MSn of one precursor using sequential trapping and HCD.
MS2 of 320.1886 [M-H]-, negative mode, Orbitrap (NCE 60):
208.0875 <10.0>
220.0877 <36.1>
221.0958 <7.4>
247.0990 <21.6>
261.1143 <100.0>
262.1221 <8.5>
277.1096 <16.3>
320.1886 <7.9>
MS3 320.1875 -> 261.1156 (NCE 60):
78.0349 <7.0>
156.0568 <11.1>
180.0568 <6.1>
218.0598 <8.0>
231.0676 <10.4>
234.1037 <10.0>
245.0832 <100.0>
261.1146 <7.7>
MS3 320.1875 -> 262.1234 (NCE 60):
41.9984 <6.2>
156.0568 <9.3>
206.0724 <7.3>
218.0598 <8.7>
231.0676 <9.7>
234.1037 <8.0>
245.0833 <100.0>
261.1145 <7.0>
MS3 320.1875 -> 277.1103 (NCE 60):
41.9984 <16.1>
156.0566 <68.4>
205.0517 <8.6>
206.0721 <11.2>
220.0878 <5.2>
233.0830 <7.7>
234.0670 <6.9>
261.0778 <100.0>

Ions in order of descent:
C19H22N5- -(C3H9N)-> C16H13N4-
C19H22N5- -(C3H8N)-> C16H14N4-
Provide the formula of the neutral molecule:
C19H23N5
In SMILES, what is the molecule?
CC(C)c1cc(NCCN(C)C)n2c(nc3ccccc32)c1C#N
